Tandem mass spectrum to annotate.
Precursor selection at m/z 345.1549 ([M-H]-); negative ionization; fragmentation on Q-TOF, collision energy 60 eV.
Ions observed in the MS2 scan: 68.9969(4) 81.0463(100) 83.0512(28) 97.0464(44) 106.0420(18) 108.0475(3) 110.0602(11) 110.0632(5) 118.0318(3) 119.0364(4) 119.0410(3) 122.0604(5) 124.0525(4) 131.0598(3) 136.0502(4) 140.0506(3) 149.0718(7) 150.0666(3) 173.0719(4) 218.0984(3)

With [M-H]- as the ion type, we get M = 345.1549 + 1.0073 = 346.1622.
Mass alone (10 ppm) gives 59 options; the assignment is C15H21F3N4O2, error +1.5 ppm, RDBE 6.
Annotated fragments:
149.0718 C8H9N2O-, loss of C7H11F3N2O
122.0604 C7H8NO-, loss of C8H12F3N3O
110.0602 C6H8NO-, loss of C9H12F3N3O
83.0512 C5H7O-, loss of C10H13F3N4O
81.0463 C4H5N2-, loss of C11H15F3N2O2
Solution: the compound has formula C15H21F3N4O2 and SMILES N(CC)(CC(F)(F)F)C(=O)C1CCCN(C(=O)c2cn[nH]c2C)C1.
